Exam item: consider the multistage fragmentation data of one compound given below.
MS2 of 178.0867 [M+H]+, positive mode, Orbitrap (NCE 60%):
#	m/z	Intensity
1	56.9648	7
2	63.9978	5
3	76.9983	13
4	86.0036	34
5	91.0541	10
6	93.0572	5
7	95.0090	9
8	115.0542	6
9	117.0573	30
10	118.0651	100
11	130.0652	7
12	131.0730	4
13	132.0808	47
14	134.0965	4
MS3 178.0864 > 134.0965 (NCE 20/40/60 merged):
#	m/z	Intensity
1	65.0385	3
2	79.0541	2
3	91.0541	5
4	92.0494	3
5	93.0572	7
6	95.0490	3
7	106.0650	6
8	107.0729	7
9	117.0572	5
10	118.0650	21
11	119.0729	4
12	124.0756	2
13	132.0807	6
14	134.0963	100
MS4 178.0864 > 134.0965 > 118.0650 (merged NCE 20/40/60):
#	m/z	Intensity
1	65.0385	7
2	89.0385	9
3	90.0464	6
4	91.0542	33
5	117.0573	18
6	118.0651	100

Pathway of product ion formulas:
C10H12NO2+ -(CO2)-> C9H12N+ -(CH4)-> C8H8N+
{"formula": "C10H11NO2", "smiles": "Cc1ccncc1C1CC1C(=O)O"}
